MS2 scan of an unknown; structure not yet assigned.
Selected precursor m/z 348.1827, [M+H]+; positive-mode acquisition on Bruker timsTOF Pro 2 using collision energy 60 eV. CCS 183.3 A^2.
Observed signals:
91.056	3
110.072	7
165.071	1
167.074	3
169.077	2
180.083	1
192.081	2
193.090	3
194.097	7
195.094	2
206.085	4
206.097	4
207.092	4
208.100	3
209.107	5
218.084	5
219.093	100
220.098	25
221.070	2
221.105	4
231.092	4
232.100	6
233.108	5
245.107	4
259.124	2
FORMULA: C20H21N5O
SMILES: O=C(CCCn1cncn1)Nc1ccccc1N1CCc2ccccc21
